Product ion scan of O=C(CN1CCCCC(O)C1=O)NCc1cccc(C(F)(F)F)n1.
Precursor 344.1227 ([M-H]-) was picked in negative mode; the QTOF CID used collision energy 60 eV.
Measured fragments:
major (30-100%): m/z 146.0233 [C6H3F3N-] 126.0149 [C6H2F2N-]
moderate (5-30%): m/z 161.0352 161.0312 160.0383 [C7H5F3N-] 155.0429 [C7H5F2N2-] 149.0539 146.0491 [C8H6N2O-] 136.0218 115.0301 [C7H3N2-] 98.0603 [C5H8NO-] 95.0707 91.0317 91.0287 86.0036 [C6N-]
minor (0-5%): m/z 165.0251 [C8H3F2N2-]
Collision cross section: 188.4
